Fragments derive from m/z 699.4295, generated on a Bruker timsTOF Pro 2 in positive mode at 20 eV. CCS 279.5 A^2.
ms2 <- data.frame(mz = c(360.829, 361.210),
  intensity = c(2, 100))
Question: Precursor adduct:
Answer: [2M+Na]+
Question: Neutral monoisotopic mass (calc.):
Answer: 338.2206
Question: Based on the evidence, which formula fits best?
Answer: C18H30N2O4
